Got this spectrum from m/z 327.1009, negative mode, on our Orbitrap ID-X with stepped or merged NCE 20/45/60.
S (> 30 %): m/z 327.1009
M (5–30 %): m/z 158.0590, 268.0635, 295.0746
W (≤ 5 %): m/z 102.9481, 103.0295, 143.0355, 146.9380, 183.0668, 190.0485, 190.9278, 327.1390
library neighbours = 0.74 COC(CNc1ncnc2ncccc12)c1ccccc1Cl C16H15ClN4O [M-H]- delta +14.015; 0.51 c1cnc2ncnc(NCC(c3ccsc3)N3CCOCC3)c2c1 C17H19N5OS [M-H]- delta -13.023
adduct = [M-H]-
formula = C17H17ClN4O
precursor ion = C17H16ClN4O-
fragments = 295.0746 C16H12ClN4-, 268.0635 C15H11ClN3-, 158.0590 C8H6N4-
smiles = COC(C)(CNc1ncnc2cnccc12)c1cccc(Cl)c1
